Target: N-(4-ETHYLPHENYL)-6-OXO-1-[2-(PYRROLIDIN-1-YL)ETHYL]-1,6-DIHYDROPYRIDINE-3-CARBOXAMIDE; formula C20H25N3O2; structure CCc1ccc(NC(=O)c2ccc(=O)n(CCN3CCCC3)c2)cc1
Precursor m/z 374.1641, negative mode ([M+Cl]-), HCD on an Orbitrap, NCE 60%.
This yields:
# m/z	Height
94.029	100
120.045	51
241.098	26
